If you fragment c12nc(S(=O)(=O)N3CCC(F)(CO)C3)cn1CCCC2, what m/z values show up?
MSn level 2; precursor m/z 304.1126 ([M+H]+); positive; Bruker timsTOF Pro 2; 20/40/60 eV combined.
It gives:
s [above 30% of base peak]: 82.066 [C5H8N+]	185.039	254.096 [C11H16N3O2S+]	304.113 [C12H19FN3O3S+]
m [5-30%]: 109.077	121.077	137.072	141.049	153.049	169.044	171.058	190.135	266.096 [C12H16N3O2S+]	284.107 [C12H18N3O3S+]
w [below 5%]: 80.050 [C5H6N+]	94.066
Collision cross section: 166.9
